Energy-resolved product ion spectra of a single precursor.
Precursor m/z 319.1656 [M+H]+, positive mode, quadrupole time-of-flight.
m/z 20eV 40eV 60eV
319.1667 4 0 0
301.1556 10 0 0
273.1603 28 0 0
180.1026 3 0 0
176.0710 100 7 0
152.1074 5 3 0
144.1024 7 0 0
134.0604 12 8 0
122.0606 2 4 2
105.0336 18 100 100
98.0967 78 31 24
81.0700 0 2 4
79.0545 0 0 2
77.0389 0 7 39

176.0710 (C10H10NO2+) dominates at low energy and 105.0336 (C7H5O+) at high energy.
- Write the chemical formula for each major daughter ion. 273.1603 C16H21N2O2+; 176.0710 C10H10NO2+; 134.0604 C8H8NO+; 105.0336 C7H5O+; 98.0967 C6H12N+; 77.0389 C6H5+
- Best-fit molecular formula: C17H22N2O4
- Canonical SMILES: O=C(CCNC(=O)c1ccccc1)NC1(C(=O)O)CCCCC1
- Can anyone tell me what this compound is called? 1-[3-(phenylformamido)propanamido]cyclohexane-1-carboxylic acid
